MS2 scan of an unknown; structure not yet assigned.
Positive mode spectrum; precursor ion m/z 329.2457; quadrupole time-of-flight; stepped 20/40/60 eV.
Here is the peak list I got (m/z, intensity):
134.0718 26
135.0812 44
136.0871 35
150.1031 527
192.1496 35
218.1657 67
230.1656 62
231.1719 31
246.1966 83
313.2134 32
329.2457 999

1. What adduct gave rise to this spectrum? [M+H]+
2. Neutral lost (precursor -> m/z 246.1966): C3H5N3
3. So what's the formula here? C18H28N6
4. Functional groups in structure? aniline nitrogen; piperidine; pyrimidine
5. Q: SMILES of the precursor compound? CC(C)c1cc(N2CCCC(c3nncn3C)C2)nc(C(C)C)n1
